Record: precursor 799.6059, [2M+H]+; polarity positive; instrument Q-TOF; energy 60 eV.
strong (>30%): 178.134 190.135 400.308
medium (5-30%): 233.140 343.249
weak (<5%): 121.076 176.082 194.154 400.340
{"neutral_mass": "399.2998", "formula": "C23H37N5O", "groups": "tertiary amine, urea, pyridine, piperazine", "smiles": "c1nc(N2CCN(C)CC2)ccc1CNC(=O)N1CCCC2(CCCCC2)CC1"}
